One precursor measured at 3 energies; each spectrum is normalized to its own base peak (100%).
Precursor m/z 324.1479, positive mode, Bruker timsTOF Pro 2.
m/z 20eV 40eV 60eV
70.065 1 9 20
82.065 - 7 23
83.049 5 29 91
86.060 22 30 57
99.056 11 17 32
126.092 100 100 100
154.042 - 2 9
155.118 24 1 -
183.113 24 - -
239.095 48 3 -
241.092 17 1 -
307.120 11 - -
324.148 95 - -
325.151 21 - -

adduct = [M+H]+
fragments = 307.120 C16H20ClN2O2+, 239.095 C12H16ClN2O+, 183.113 C9H15N2O2+, 155.118 C8H15N2O+, 126.092 C7H12NO+, 99.056 C4H7N2O+, 86.060 C4H8NO+, 83.049 C5H7O+
formula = C16H22ClN3O2
smiles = Cc1cc(Cl)ccc1NC(=O)CN1CCNC(=O)CC1(C)C
